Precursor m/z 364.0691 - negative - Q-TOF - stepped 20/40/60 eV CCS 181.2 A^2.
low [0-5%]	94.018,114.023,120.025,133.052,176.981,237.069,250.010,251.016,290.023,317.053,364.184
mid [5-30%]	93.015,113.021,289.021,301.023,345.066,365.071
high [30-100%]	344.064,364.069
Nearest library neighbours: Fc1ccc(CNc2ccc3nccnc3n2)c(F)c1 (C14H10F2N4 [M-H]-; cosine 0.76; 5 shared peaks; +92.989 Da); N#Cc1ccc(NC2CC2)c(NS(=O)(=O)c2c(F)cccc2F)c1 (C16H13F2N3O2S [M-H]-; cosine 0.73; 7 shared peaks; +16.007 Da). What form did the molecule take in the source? [M-H]-. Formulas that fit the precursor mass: C11H25Cl2N3O2S2 (-0.4 ppm), C15H13F2N5O2S (+1.6 ppm), C17H19NO4S2 (+2.3 ppm); 123 CHNOPSFCl formulas within 10 ppm. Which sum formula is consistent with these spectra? C15H13F2N5O2S. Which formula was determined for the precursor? C15H12F2N5O2S-. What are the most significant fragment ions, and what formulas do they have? 344.064 C15H11FN5O2S-; 317.053 C14H10FN4O2S-; 113.021 C6H3F2-. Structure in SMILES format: Cc1ccc(-n2nc(C)cc2NS(=O)(=O)c2ccc(F)cc2F)nn1.
